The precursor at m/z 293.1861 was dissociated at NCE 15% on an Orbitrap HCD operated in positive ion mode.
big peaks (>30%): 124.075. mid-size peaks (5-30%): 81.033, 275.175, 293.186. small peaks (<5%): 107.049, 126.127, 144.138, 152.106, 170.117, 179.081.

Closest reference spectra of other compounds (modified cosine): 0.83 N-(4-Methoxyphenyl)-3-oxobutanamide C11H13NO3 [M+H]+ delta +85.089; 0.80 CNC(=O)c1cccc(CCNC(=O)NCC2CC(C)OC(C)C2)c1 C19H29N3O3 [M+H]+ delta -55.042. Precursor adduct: [M+H]+. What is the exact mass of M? 292.1787. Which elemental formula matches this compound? C16H24N2O3. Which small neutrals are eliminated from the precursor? H2O (water) to 275.175. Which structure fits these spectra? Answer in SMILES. O=C(NCCC1CCCCC1O)NC1CC1c1ccco1.
